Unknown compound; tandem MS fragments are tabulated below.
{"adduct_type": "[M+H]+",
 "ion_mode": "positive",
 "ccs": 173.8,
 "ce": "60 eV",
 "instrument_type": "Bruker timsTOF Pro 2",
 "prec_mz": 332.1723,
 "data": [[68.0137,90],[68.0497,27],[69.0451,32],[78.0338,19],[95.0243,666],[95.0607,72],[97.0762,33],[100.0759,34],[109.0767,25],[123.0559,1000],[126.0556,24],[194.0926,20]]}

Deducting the [M+H]+ adduct from the precursor gives 332.1723 - 1.0073 = 331.1650 Da.
formula_candidates=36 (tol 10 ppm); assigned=C16H21N5O3; error=+1.8 ppm; rdbe=9
Consistent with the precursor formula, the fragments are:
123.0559 C6H7N2O+, loss of C10H15N3O2
100.0759 C5H10NO+, loss of C11H12N4O2; methylene-morpholinium
95.0607 C5H7N2+, loss of C11H15N3O3
95.0243 C4H3N2O+, loss of C12H19N3O2
68.0137 C3H2NO+, loss of C13H20N4O2
Fragment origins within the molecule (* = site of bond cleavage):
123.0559 *C(=O)c1nccn1CC
100.0759 *C1CN(*)CC(C)O1
95.0607 *c1nccn1CC
95.0243 *C(=O)c1nccn1*
Formula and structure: C16H21N5O3; c1(C2CC2)noc(C2CN(C(=O)c3nccn3CC)CC(C)O2)n1
